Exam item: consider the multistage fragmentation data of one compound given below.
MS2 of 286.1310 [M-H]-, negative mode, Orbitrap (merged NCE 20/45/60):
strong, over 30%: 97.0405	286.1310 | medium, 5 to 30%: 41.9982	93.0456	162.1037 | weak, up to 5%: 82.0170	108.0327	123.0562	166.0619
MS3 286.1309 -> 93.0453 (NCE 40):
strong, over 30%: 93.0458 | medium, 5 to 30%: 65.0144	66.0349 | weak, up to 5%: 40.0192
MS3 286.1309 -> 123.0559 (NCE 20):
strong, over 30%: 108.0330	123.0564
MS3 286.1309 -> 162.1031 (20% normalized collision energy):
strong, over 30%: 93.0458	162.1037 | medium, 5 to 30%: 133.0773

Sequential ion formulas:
C14H16N5O2- -(C9H11N3O2)-> C5H5N2-
C14H16N5O2- -(C5H4N2O2)-> C9H12N3-
{"formula": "C14H17N5O2", "smiles": "Cn1c(C(=O)N2CCN(c3ccncc3)CC2)c[nH]c1=O"}
